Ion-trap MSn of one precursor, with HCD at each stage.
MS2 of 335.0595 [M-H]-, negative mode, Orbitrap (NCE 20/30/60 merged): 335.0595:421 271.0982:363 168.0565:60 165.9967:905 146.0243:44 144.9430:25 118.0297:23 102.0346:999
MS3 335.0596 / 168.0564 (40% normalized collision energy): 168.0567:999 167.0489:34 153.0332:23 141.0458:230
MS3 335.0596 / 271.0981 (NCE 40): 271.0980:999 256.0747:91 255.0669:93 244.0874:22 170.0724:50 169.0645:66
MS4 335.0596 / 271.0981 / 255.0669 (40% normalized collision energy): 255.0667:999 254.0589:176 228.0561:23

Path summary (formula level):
C17H11N4O2S-, minus C7H5NO2S gives C10H6N3-
FORMULA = C17H12N4O2S
CLASS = Benzenoids > Benzene and substituted derivatives > Sulfanilides
SMILES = Cc1ccc(NS(=O)(=O)c2cccc(C#N)c2)c2[nH]cc(C#N)c12
